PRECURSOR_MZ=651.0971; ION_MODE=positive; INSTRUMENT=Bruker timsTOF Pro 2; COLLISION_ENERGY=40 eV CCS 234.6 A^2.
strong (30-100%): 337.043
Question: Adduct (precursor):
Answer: [2M+Na]+
Question: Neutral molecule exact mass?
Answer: 314.0537
Question: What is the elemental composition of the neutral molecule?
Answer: C13H12F2N2O3S
